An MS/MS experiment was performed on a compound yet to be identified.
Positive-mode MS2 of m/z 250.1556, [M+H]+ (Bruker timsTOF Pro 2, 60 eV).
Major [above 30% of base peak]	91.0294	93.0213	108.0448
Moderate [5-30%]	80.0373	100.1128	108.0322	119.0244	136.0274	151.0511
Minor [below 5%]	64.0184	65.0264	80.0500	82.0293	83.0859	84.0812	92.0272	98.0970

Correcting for [M+H]+, the parent compound comes out at 250.1556 - 1.0073 = 249.1483 Da.
With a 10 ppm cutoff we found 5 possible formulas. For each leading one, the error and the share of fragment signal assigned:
C10H20FN3O3 -2.2 ppm, 7%
C13H19N3O2 +2.4 ppm, 100%
C8H20ClN7 +5.8 ppm, 66%
Formula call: C13H19N3O2 | +2.4 ppm | RDBE 6
Key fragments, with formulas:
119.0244 C6H3N2O+, loss of C7H17NO
108.0448 C6H6NO+, loss of C7H14N2O
108.0322 C5H4N2O+, loss of C8H16NO
100.1128 C6H14N+, loss of C7H6N2O2
93.0213 C5H3NO+, loss of C8H17N2O
91.0294 C5H3N2+, loss of C8H17NO2
80.0373 C4H4N2+, loss of C9H16NO2
Confirmed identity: N-(6-methoxypyridin-2-yl)-4-methylpiperidine-1-carboxamide, C13H19N3O2, COc1cccc(NC(=O)N2CCC(C)CC2)n1
